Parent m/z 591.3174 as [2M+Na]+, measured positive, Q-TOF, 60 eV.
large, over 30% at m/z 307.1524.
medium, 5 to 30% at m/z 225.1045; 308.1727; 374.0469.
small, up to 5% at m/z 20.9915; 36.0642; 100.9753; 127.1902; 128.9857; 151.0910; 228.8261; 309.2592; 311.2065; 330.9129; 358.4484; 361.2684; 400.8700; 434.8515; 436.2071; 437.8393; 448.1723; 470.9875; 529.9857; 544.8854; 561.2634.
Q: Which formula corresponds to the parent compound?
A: C16H20N4O
Q: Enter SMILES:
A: CCc1cncc(C(=O)N2CCCC(c3ccn[nH]3)C2)c1
